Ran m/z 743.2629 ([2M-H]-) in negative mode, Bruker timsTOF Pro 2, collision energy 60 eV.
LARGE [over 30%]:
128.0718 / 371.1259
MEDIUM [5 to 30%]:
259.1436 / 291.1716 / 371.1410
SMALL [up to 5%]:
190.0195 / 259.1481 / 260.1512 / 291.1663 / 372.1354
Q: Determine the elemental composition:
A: C16H24N2O6S
Q: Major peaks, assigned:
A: 259.1481 C12H23N2O2S-, 128.0718 C6H10NO2-
Q: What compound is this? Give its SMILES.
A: COCC(NS(=O)(=O)N1CCC(C(=O)O)CC1)c1cccc(OC)c1
Q: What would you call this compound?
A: 1-{[2-methoxy-1-(3-methoxyphenyl)ethyl]sulfamoyl}piperidine-4-carboxylic acid
